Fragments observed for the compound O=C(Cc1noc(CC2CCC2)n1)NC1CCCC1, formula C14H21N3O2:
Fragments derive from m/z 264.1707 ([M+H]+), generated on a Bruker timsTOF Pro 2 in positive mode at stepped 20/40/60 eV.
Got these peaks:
86.0968 | 2; 97.0403 | 3; 97.0655 | 3; 100.0514 | 11; 125.0717 | 2; 151.0503 | 2; 151.0871 | 26; 153.1029 | 21; 169.0980 | 2; 178.0984 | 27; 179.0821 | 100; 196.1087 | 87; 264.1713 | 70
